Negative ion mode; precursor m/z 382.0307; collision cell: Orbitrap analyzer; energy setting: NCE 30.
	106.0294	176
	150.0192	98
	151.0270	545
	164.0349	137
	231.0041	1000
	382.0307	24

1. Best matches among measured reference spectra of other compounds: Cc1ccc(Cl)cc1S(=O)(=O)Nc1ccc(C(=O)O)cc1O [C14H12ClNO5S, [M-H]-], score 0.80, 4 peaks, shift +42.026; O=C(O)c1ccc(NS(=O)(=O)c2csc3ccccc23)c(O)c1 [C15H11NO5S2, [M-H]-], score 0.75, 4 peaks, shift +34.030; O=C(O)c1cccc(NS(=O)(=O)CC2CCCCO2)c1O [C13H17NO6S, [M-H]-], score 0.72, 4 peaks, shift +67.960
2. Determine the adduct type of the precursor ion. [M-H]-
3. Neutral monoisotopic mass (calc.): 383.0392
4. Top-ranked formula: C15H8F7NO3
5. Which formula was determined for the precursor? C15H7F7NO3-
6. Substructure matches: carboxylic acid, phenol, aniline nitrogen, benzene ring, trifluoromethyl, aryl fluoride
7. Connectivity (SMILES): O=C(O)c1cc(NCc2c(F)c(F)c(C(F)(F)F)c(F)c2F)ccc1O
8. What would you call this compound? Nelonemdaz
